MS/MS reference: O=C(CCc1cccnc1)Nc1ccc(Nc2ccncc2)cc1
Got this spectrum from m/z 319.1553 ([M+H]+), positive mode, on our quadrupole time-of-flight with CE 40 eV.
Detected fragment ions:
93.058 4 C6H7N+
106.066 5 C7H8N+
134.060 10 C8H8NO+
158.085 3
183.092 3
184.100 21
185.096 71
187.088 11
212.083 5 C12H10N3O+
226.098 100 C13H12N3O+
319.155 84 C19H19N4O+
